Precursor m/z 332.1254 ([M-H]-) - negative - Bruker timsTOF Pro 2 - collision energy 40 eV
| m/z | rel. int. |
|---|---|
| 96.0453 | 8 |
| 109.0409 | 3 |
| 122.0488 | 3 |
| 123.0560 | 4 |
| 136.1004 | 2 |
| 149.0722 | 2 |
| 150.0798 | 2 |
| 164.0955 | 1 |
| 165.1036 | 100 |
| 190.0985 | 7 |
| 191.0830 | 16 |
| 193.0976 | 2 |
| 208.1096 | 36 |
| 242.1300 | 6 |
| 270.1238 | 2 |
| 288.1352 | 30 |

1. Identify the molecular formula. C16H19N3O5
2. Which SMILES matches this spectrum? Cc1nc(C(C)(C)C)[nH]c(=O)c1C(=O)NCc1ccc(C(=O)O)o1
